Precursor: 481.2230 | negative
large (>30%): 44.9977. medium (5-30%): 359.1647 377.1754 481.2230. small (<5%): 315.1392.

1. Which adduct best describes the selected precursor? [M+HCOO]-
2. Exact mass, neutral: 436.2261
3. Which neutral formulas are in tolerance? C21H38Cl2N2O3 (-2.6 ppm), C24H33FO6 (-3.0 ppm), C21H41O3PS2 (+3.0 ppm), C28H28N4O (-3.5 ppm); 59 CHNOPSFCl formulas within 5 ppm
4. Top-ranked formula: C24H33FO6
5. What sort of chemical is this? Steroids and steroid derivatives / Hydroxysteroids
6. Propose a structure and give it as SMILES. CC1(C)OC2CC3C4CC(F)C5=CC(=O)CCC5(C)C4C(O)CC3(C)C2(C(=O)CO)O1
7. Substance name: flurandrenolide
8. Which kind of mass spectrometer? Orbitrap ID-X
9. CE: NCE 20%
